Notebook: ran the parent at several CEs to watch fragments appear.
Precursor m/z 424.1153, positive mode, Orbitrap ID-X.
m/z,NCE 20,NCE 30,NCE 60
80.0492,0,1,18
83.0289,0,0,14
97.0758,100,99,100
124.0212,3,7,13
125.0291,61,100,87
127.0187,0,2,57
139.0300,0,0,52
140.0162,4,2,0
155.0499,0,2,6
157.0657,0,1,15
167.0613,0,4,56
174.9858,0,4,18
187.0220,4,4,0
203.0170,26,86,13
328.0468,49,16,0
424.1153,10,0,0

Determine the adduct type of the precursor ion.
[M+H]+
Fragment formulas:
328.0468 C14H15FNO3S2+, 203.0170 C8H8FO3S+, 174.9858 C6H4FO3S+, 125.0291 C6H7NS+, 124.0212 C6H6NS+, 97.0758 C5H9N2+, 83.0289 C5H4F+, 80.0492 C5H6N+
Write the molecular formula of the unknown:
C19H22FN3O3S2
Structure, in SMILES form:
CCOc1ccc(S(=O)(=O)NCC(c2ccsc2)n2nc(C)cc2C)cc1F
